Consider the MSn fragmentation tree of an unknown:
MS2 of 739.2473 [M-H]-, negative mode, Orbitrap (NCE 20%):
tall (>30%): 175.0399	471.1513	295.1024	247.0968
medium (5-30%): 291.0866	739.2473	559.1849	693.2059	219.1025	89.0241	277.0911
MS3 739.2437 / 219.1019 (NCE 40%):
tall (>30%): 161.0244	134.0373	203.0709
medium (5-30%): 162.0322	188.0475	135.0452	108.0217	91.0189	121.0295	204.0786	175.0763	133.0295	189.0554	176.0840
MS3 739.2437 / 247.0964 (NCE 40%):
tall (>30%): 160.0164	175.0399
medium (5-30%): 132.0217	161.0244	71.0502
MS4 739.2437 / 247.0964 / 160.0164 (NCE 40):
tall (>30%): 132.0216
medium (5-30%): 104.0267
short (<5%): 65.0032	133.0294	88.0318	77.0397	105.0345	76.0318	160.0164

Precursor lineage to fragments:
C34H43O18-, minus C21H28O15 gives C13H15O3-
C34H43O18-, minus C20H28O14 gives C14H15O4-, minus C5H11O gives C9H4O3-
FORMULA	C34H44O18
SMILES	COc1cc(C=CC(=O)OC(C)(C)C(OC2OC(CO)C(O)C(O)C2O)C(=O)OCc2ccc(OC3OC(CO)C(O)C(O)C3O)cc2)ccc1O
